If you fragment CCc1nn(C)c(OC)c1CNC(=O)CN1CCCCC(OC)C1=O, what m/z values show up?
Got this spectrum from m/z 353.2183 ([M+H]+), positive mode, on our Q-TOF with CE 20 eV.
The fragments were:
Major (above 30% of base peak) at m/z 153.1030.
Moderate (5-30%) at m/z 184.0978	141.1031.
Ion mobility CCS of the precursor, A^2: 177.4
